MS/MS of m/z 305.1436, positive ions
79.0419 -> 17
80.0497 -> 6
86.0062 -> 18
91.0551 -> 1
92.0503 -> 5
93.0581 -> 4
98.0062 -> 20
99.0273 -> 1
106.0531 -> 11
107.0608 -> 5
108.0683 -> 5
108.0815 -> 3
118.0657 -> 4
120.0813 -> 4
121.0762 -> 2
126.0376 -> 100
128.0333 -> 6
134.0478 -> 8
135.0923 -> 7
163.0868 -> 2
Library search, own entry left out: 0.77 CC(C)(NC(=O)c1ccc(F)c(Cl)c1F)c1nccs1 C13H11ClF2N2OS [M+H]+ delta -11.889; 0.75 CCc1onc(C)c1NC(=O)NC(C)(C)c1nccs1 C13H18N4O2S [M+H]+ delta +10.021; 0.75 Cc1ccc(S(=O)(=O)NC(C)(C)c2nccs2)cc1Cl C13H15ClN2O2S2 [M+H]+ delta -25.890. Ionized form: [M+H]+. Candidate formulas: C15H20N4OS (+1.8 ppm), C20H17FN2 (-4.1 ppm), C9H22F2N4O3S (-5.7 ppm), C14H24O5S (+6.2 ppm); 31 CHNOPSFCl formulas within 10 ppm. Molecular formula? C15H20N4OS. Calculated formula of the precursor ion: C15H21N4OS+. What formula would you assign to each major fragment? 135.0923 C8H11N2+; 134.0478 C7H6N2O+; 126.0376 C6H8NS+; 107.0608 C6H7N2+; 106.0531 C6H6N2+; 86.0062 C3H4NS+; 80.0497 C5H6N+; 79.0419 C5H5N+. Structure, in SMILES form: CCC(NC(=O)NC(C)(C)c1nccs1)c1ccncc1. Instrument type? Bruker timsTOF Pro 2. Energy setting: 60 eV. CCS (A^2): 169.5.
